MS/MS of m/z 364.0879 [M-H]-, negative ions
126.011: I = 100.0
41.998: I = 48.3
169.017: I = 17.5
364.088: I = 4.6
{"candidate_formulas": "C15H16FN5O3S (-1.7 ppm), C17H20ClN3O2S (-3.6 ppm), C12H17F2N5O4S (-4.8 ppm); 56 CHNOPSFCl formulas within 5 ppm", "formula": "C17H20ClN3O2S", "rdbe": "9", "smiles": "O=C(NCC(c1cccs1)N1CCOCC1)Nc1cccc(Cl)c1", "instrument": "Orbitrap ID-X", "collision_energy": "NCE 20"}
